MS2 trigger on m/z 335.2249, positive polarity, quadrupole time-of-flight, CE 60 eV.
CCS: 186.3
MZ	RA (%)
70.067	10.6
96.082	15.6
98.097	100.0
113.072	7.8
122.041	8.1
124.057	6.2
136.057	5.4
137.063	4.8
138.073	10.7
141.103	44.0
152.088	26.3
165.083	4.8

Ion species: [M+H]+
From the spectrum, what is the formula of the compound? C18H27FN4O
Structure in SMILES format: CC1CN(c2ccccc2F)CCN1C(=O)NC1CCN(C)CC1
